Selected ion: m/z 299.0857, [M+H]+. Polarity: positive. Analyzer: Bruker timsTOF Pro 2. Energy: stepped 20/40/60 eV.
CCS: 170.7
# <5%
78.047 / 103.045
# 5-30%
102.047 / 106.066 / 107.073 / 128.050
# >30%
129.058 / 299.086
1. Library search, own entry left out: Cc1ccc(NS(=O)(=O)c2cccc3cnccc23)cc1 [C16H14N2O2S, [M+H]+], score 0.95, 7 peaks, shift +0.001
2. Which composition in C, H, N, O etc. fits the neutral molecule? C16H14N2O2S
3. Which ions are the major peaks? 129.058 C9H7N+, 107.073 C7H9N+, 106.066 C7H8N+
4. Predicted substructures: aniline nitrogen; sulfonamide; benzene ring; pyridine
5. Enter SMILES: Cc1ccccc1NS(=O)(=O)c1ccc2ncccc2c1
